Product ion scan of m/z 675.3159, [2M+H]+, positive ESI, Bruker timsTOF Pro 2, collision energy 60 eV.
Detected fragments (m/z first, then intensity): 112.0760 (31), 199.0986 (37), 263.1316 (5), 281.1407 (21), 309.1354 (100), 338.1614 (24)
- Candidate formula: C18H19N5O2
- Which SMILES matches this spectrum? Cc1cc(NC(=O)C2(C)CCC(=O)NC2)nn1-c1cccc(C#N)c1
